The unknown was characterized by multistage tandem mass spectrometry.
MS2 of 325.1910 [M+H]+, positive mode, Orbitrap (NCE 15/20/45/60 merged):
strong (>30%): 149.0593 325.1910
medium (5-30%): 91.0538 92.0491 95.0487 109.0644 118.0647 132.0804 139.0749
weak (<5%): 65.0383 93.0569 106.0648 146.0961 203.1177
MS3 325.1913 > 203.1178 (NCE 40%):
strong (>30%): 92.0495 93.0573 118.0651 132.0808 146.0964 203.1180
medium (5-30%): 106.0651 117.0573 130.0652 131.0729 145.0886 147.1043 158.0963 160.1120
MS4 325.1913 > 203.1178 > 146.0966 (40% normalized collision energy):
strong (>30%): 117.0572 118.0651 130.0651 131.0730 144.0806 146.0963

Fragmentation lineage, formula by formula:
C20H25N2O2+ -(C8H10O)-> C12H15N2O+ -(C2H3NO)-> C10H12N+
formula: C20H24N2O2
smiles: COc1cc(C(=O)N2CCC(Cc3cccnc3)CC2)ccc1C
